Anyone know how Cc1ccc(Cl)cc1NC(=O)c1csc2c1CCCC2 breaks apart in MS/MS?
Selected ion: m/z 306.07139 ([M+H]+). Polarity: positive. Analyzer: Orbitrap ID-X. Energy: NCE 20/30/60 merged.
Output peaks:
Major (above 30% of base peak)	97.01037 [C5H5S+] / 139.05744 [C8H11S+] / 165.03683 [C9H9OS+] / 306.07151 [C16H17ClNOS+]
Moderate (5-30%)	103.05390 / 125.01503 [C7H6Cl+] / 137.04177 [C8H9S+] / 140.02599 [C7H7ClN+] / 168.02108 [C8H7ClNO+]
Minor (below 5%)	58.99469 / 135.02614 [C8H7S+]
